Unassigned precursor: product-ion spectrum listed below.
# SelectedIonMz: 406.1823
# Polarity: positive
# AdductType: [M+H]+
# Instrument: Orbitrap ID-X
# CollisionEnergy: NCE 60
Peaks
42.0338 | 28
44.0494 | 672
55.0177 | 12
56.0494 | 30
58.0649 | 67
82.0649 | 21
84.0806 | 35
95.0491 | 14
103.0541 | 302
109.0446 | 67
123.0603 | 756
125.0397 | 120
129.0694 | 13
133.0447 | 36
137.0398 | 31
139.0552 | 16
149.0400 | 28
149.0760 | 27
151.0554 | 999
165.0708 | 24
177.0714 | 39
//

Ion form [M+H]+; neutral M computed as 406.1823 - 1.0073 = 405.1750.
56 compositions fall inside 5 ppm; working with C22H25F2NO4 (-0.3 ppm; RDBE 10).
Peak-by-peak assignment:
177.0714 C11H10FO+, loss of C11H16FNO3
151.0554 C9H8FO+, loss of C13H18FNO3
133.0447 C9H6F+, loss of C13H20FNO4
125.0397 C7H6FO+, loss of C15H20FNO3
123.0603 C8H8F+, loss of C14H18FNO4
109.0446 C7H6F+, loss of C15H20FNO4; fluorobenzyl
103.0541 C8H7+, loss of C14H19F2NO4
58.0649 C3H8N+, loss of C19H18F2O4
44.0494 C2H6N+, loss of C20H20F2O4
Class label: Benzopyrans / 1-benzopyrans
Our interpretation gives Levonebivolol (C22H25F2NO4): OC(CNCC(O)C1CCc2cc(F)ccc2O1)C1CCc2cc(F)ccc2O1
Stereochemistry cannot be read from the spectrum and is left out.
